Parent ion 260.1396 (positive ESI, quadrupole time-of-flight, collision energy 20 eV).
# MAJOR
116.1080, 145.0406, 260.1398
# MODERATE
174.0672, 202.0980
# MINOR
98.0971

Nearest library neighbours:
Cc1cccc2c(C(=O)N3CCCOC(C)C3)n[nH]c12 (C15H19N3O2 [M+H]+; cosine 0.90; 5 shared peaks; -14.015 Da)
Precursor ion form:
[M+H]+
Candidate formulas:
C6H19ClFN7O (-0.2 ppm), C14H17N3O2 (+1.0 ppm), C9H17F4N3O (+6.0 ppm), C7H14FN9O (+6.9 ppm); 12 CHNOPSFCl formulas within 10 ppm
Candidate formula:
C14H17N3O2
Molecular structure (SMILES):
CC1COCCCN1C(=O)c1n[nH]c2ccccc12
Give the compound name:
3-(3-methyl-1,4-oxazepane-4-carbonyl)-1H-indazole
